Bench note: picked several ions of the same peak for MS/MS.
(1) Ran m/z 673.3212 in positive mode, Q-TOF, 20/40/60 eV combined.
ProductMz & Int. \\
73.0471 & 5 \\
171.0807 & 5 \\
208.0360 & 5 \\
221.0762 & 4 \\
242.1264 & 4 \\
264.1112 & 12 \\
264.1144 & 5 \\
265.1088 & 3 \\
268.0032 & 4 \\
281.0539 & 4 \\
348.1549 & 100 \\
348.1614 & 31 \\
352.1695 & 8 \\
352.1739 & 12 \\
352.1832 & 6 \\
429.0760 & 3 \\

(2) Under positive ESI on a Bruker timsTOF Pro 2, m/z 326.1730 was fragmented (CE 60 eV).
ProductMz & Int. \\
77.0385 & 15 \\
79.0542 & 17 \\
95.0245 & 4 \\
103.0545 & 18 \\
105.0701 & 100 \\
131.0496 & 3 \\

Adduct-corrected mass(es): 325.1660 from 673.3212 as [2M+Na]+; 325.1657 from 326.1730 as [M+H]+.
What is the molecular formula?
C16H19N7O
Note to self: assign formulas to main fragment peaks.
from the [2M+Na]+ precursor, 348.1549 C16H19N7NaO+, 264.1112 C14H15N3NaO+
2D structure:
n1nnc(C(C)NC(=O)c2ccn(CCc3ccccc3)n2)n1C
Identify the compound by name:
N-[1-(1-methyl-1H-1,2,3,4-tetrazol-5-yl)ethyl]-1-(2-phenylethyl)-1H-pyrazole-3-carboxamide
